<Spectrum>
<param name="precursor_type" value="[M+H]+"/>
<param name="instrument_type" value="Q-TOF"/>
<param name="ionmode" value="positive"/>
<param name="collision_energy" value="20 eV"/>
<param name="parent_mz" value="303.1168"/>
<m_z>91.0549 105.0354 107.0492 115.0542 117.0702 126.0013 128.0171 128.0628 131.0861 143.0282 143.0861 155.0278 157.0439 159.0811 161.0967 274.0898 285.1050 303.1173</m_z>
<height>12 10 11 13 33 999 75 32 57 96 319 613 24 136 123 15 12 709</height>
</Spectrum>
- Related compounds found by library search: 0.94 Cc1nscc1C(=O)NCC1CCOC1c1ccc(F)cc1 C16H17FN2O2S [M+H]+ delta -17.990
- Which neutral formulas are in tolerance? C16H18N2O2S (+2.1 ppm), C13H16F6O (-3.3 ppm), C10H18ClF3N4O (-8.6 ppm); 49 CHNOPSFCl formulas within 10 ppm
- Elemental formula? C16H18N2O2S
- Give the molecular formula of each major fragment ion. 161.0967 C11H13O+; 159.0811 C11H11O+; 155.0278 C6H7N2OS+; 143.0861 C11H11+; 126.0013 C5H4NOS+
- Deduced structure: Cc1nscc1C(=O)NCC1CCOC1c1ccccc1
